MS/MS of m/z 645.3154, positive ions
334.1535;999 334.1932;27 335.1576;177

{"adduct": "[2M+Na]+", "neutral_mass": "311.1634", "formula": "C18H21N3O2", "precursor_ion": "C36H42N6NaO4+", "instrument": "Bruker timsTOF Pro 2", "collision_energy": "40 eV", "ccs": "241.0"}
